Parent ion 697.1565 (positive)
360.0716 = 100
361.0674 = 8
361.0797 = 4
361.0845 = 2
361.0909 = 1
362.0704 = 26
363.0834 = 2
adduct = [2M+Na]+
formula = C15H16ClN3O4
instrument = Bruker timsTOF Pro 2
collision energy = 20 eV
ccs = 246.0
